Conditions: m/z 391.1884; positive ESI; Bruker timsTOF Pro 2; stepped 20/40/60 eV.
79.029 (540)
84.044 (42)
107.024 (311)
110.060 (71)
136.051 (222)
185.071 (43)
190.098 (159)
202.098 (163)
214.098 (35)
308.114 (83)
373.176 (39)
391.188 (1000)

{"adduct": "[M+H]+", "neutral_mass": "390.1804", "formula": "C21H22N6O2", "precursor_ion": "C21H23N6O2+", "smiles": "Cc1cc(Oc2ccccc2)nc(NC2CCN(C(=O)c3cnccn3)CC2)n1"}
